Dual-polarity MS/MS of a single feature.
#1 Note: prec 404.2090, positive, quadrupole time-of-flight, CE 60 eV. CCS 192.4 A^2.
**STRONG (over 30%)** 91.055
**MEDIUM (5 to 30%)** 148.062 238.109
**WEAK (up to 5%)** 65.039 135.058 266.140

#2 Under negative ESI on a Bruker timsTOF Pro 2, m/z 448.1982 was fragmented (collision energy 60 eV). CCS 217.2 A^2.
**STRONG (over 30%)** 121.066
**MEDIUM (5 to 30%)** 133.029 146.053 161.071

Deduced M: 403.2017 from 404.2090 as [M+H]+; 403.2000 from 448.1982 as [M+HCOO]-.
What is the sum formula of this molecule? C23H25N5O2. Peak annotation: from the [M+H]+ precursor, 266.140 C15H16N5+; 238.109 C13H12N5+; 148.062 C6H6N5+; 91.055 C7H7+. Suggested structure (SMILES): Cc1ccc(C)c(OCC(O)Cn2cnc3c(NCc4ccccc4)ncnc32)c1.
